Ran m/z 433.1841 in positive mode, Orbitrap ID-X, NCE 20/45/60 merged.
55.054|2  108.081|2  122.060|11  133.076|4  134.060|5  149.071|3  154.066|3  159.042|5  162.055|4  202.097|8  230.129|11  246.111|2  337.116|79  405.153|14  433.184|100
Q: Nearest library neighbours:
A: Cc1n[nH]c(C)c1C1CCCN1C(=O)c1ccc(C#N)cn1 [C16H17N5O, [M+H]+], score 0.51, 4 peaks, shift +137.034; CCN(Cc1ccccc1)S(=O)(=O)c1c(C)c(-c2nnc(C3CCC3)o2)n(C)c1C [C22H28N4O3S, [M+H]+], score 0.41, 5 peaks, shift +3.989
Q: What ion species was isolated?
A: [M+H]+
Q: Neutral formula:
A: C22H23F3N4O2
Q: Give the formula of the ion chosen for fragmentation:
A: C22H24F3N4O2+
Q: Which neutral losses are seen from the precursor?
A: C2H4 (ethylene) to 405.153
Q: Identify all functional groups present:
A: amide; benzene ring; trifluoromethyl
Q: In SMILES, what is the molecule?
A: Cc1cc(-c2nnc(C3CCC3)o2)c(C)n1CC(=O)NCc1ccccc1C(F)(F)F
